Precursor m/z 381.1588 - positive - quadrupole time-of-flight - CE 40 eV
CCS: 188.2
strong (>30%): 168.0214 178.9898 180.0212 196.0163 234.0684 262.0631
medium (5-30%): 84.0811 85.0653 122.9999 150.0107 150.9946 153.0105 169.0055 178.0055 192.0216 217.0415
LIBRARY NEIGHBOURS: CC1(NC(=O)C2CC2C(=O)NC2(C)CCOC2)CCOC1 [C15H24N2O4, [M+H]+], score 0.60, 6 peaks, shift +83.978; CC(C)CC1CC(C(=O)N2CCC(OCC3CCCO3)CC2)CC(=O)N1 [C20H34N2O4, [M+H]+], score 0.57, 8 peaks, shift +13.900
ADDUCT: [M+H]+
NEUTRAL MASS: 380.1503
FORMULA: C19H25ClN2O4
GROUPS: amide, alcohol, benzene ring, aryl chloride
SMILES: CC1(CO)CCN1C(=O)Cc1c(Cl)cccc1C(=O)N1CCC1(C)CO
